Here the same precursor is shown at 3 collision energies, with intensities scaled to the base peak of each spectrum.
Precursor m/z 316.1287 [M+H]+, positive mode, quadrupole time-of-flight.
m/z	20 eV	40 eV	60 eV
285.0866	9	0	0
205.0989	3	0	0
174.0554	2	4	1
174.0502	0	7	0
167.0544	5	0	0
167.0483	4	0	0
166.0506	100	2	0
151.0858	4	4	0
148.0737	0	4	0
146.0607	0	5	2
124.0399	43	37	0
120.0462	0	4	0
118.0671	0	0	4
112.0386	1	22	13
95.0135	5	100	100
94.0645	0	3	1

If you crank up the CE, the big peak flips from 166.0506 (C8H8NO3+) to 95.0135 (C5H3O2+).
1. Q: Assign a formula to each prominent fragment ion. 166.0506 C8H8NO3+, 124.0399 C6H6NO2+, 112.0386 C5H6NO2+, 95.0135 C5H3O2+
2. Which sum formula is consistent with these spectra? C16H17N3O4
3. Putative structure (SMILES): CNC(=O)c1cccc(NC(=O)CCNC(=O)c2ccco2)c1
